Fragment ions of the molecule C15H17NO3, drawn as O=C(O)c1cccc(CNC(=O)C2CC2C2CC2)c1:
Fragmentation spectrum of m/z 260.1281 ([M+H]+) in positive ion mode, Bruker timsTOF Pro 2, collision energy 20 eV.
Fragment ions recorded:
242.118 100
135.045 82
260.128 50
119.050 17
81.070 6
134.060 6
109.065 6
214.122 4
CCS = 161.6
